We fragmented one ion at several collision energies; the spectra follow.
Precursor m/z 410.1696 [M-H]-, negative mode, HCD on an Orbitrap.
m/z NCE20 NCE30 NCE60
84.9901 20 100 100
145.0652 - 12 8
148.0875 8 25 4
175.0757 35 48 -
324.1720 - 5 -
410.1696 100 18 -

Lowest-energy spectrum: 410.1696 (C20H23F3N3O3-) on top. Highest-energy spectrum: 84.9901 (CF3O-) on top.
fragments: 175.0757 C11H11O2-; 148.0875 C8H10N3-; 145.0652 C10H9O-; 84.9901 CF3O-
formula: C20H24F3N3O3
smiles: Cc1c(CCC(=O)NC2(c3cccc(OC(F)(F)F)c3)CCOCC2)cnn1C
